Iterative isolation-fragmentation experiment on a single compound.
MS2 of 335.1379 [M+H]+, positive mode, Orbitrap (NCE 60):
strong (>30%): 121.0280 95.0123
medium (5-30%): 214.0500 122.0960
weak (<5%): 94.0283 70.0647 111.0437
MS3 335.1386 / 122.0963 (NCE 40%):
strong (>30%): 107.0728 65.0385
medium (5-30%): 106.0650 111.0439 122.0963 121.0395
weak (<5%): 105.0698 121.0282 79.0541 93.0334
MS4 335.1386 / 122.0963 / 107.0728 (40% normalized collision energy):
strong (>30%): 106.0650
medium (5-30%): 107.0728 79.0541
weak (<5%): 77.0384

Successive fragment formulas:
C20H19N2O3+, minus C12H7NO3 gives C8H12N+, minus CH3 gives C7H9N+
- Which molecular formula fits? C20H18N2O3
- SMILES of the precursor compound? Cc1cc(C)cc(NC(=O)c2ccc(NC(=O)c3ccco3)cc2)c1
